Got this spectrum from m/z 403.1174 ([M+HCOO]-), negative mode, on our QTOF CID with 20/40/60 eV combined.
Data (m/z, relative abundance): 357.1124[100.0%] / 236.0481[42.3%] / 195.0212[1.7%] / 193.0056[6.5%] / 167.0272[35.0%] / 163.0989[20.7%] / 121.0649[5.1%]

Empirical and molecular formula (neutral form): C18H19ClN4O2. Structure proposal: c1cc2c(cc1Cl)C(C(=O)N1CCn3c(nnc3C3CC3)C1)CCO2.
